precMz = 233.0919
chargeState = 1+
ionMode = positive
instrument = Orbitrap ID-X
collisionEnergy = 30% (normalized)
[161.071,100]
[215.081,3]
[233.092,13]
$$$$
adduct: [M+H]+
formula: C12H12N2O3
smiles: Cc1nc2ccccc2c(=O)n1C(C)C(=O)O
